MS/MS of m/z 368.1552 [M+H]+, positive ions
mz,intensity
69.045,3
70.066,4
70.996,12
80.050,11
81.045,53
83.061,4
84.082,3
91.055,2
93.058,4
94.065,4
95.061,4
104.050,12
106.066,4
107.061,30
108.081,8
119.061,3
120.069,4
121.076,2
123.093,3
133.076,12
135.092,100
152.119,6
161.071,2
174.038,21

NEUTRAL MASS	367.1467
CANDIDATE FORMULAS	C16H22FN5O2S (+0.3 ppm), C19H21N5OS (+3.4 ppm), C13H26ClN5O3S (+9.4 ppm); 75 CHNOPSFCl formulas within 10 ppm
FORMULA	C19H21N5OS
FRAGMENTS	135.092 C8H11N2+, 107.061 C6H7N2+, 81.045 C4H5N2+
SMILES	O=C(NCc1csc(-c2ccccc2)n1)N1CCCCC1c1cc[nH]n1
INSTRUMENT	Bruker timsTOF Pro 2
COLLISION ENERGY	60 eV
CCS	187.2
